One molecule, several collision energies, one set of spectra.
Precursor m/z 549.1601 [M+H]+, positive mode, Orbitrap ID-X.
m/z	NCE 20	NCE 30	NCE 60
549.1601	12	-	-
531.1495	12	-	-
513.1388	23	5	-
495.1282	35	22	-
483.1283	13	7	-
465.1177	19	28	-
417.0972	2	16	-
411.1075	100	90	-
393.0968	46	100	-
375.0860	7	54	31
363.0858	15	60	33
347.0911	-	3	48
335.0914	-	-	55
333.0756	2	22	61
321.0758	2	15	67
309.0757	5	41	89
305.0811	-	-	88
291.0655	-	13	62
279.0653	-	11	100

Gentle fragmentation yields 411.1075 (C22H19O8+) as the main ion, while stronger fragmentation makes 279.0653 (C17H11O4+) the main ion.
1. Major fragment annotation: 531.1495 C26H27O12+; 513.1388 C26H25O11+; 495.1282 C26H23O10+; 483.1283 C25H23O10+; 465.1177 C25H21O9+; 411.1075 C22H19O8+; 393.0968 C22H17O7+; 375.0860 C22H15O6+
2. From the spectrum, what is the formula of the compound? C26H28O13
3. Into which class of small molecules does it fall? Flavonoids
4. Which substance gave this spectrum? Chrysin 6-C-arabinoside 8-C-glucoside
5. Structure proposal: C1OC(c2c(O)c(C3OC(CO)C(O)C(O)C3O)c3oc(-c4ccccc4)cc(=O)c3c2O)C(O)C(O)C1O
6. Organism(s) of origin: Scutellaria baicalensis
